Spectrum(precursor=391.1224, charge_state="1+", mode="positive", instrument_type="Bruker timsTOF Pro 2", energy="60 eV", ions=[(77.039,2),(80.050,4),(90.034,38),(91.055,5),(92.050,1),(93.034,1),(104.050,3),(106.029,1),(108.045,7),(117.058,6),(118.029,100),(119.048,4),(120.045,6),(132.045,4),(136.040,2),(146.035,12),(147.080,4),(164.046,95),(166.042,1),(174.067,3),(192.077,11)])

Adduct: [M+H]+
Candidate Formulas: C18H16F2N4O4 (+3.0 ppm), C14H20F5N2O3P (+5.0 ppm), C16H24ClFN4S2 (+9.3 ppm); 158 CHNOPSFCl formulas within 10 ppm
Formula: C18H16F2N4O4
Groups: ester; amide; benzene ring
Smiles: CCn1nnc2cc(C(=O)OCC(=O)Nc3ccccc3OC(F)F)ccc21
